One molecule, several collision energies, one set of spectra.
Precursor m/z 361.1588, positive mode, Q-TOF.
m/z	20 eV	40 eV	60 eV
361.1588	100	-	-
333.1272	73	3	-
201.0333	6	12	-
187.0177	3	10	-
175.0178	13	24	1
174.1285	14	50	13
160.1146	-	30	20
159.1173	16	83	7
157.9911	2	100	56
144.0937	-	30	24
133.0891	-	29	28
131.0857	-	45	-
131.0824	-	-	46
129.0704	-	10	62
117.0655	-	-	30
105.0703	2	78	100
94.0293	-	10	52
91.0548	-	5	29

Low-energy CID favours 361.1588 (C19H25N2O3S+), whereas high-energy CID favours 105.0703 (C8H9+).
Question: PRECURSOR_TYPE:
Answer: [M+H]+
Question: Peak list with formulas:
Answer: 333.1272 C17H21N2O3S+, 174.1285 C12H16N+, 159.1173 C12H15+, 157.9911 C5H4NO3S+, 144.0937 C11H12+, 133.0891 C9H11N+, 131.0857 C10H11+, 129.0704 C10H9+
Question: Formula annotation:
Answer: C19H24N2O3S
Question: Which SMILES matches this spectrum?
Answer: CCOc1ccncc1S(=O)(=O)N1CC(c2ccc(C)cc2)CC1C
